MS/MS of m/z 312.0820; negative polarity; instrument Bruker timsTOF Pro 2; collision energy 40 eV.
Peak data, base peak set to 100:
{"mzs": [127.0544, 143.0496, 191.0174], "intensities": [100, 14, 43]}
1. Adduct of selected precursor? [M-H]-
2. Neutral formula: C16H15N3O2S
3. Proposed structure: O=S(=O)(Cc1nc(C2CC2)n[nH]1)c1ccc2ccccc2c1
